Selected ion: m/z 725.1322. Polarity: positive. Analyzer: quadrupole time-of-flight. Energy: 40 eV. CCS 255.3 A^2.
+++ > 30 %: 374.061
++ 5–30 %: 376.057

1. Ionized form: [2M+Na]+
2. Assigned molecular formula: C15H17N3O3S2
